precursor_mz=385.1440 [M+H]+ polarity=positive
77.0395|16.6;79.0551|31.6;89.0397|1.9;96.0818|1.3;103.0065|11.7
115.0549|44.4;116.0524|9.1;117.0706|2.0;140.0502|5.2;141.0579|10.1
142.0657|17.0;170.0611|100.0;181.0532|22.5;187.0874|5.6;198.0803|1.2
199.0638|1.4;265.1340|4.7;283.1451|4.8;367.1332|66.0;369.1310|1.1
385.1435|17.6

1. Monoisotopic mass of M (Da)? 384.1353
2. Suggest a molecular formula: C20H21ClN4O2
3. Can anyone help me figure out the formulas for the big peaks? 367.1332 C20H20ClN4O+; 181.0532 C9H10ClN2+; 170.0611 C11H8NO+; 115.0549 C9H7+; 79.0551 C6H7+
4. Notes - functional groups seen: amide, alcohol, nitrile, benzene ring, pyrazole, aryl chloride
5. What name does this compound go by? rac-N-[(1R,2R)-4-[(4-chloro-1H-pyrazol-1-yl)methyl]-2-hydroxycyclopentyl]-4-(1-cyanocyclopropyl)benzamide
6. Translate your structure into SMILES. N#CC1(c2ccc(C(=O)NC3CC(Cn4cc(Cl)cn4)CC3O)cc2)CC1
7. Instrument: Bruker timsTOF Pro 2
8. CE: stepped 20/40/60 eV
9. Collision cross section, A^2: 202.6
